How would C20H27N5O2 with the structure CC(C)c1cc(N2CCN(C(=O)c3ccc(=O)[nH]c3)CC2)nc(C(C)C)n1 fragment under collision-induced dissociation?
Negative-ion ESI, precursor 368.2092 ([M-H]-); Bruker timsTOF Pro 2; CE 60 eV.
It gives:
# MZ | Relative intensity (%) | Annotation
93.0226 | 100 | 
94.0307 | 62 | C5H4NO-
117.0451 | 3 | C7H5N2-
121.0175 | 15 | 
133.0409 | 11 | C7H5N2O-
134.0738 | 4 | C7H8N3-
161.0363 | 4 | C8H5N2O2-
162.1023 | 4 | 
163.0498 | 10 | 
163.1116 | 3 | 
163.1255 | 2 | C10H15N2-
177.1389 | 5 | C11H17N2-
178.1348 | 42 | C10H16N3-
192.1491 | 8 | 
204.1503 | 4 | C12H18N3-
352.1799 | 50 | C19H22N5O2-
368.2079 | 7 | C20H26N5O2-
